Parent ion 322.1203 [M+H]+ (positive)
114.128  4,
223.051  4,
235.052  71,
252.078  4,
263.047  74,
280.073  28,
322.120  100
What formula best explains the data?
C13H18F3N3OS
Proposed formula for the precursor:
C13H19F3N3OS+
Fragment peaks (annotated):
280.073 C10H13F3N3OS+, 263.047 C10H10F3N2OS+, 252.078 C9H13F3N3S+, 235.052 C9H10F3N2S+, 114.128 C7H16N+
Structure, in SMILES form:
CC(C)N1C(=O)CN(c2ncc(C(F)(F)F)s2)CC1(C)C
Instrument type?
Bruker timsTOF Pro 2
Which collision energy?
20 eV
Collision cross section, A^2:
172.0
